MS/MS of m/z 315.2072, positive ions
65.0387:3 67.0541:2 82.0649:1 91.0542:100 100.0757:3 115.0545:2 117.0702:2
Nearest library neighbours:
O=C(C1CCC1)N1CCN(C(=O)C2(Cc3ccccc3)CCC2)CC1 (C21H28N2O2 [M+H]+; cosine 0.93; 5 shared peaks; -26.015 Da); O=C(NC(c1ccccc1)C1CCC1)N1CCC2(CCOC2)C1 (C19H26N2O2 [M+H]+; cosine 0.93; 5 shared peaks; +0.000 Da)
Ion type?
[M+H]+
What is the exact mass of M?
314.1994
Which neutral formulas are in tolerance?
C10H28FN6O2P (+1.2 ppm), C19H26N2O2 (+1.6 ppm), C9H24F2N8O2 (+2.8 ppm), C13H28F2N2O4 (-5.7 ppm), C17H25F3N2 (+9.4 ppm); 18 CHNOPSFCl formulas within 10 ppm
Best-fit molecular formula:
C19H26N2O2
Identify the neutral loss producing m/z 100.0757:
C14H17NO
Informative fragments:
100.0757 = methylene-morpholinium; 91.0542 = benzyl/tropylium
Compound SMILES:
O=C(NC(c1ccccc1)C1CCC1)N1CCOC2(CCC2)C1
Which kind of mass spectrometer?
Bruker timsTOF Pro 2
Energy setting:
60 eV
Collision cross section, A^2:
176.8
